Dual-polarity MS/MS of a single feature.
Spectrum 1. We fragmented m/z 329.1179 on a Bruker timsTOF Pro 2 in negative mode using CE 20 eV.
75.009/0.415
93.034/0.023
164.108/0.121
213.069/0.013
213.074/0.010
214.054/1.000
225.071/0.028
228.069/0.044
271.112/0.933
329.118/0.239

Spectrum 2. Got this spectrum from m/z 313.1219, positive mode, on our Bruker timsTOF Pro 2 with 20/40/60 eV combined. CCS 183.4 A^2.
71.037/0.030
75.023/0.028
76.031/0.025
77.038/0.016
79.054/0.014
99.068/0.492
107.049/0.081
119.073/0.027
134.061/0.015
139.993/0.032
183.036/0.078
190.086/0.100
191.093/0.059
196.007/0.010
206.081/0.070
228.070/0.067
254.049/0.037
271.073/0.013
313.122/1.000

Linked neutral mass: 330.1252 from 329.1179 as [M-H]-, 330.1252 from 313.1219 as [M+H-H2O]+
{"formula": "C14H22N2O5S", "fragments": "from the [M-H]- precursor, 271.112 C12H19N2O3S-; 228.069 C10H14NO3S-; 214.054 C9H12NO3S-; 164.108 C10H14NO-", "smiles": "CC(C)NS(=O)(=O)c1ccc(OCC(=O)NCCCO)cc1"}
